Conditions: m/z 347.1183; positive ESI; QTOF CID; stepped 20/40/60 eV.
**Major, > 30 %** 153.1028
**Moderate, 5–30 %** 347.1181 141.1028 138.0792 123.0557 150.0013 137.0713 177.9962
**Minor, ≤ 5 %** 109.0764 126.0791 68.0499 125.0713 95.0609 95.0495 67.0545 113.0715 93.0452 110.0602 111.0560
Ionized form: [M+H]+. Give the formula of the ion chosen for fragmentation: C16H19N4O3S+. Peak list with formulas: 153.1028 C8H13N2O+, 141.1028 C7H13N2O+, 138.0792 C7H10N2O+. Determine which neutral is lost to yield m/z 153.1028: C8H6N2O2S. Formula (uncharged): C16H18N4O3S. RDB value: 10. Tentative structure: CCc1nn(C)c(OC)c1CNC(=O)c1cnc(-c2ccco2)s1.
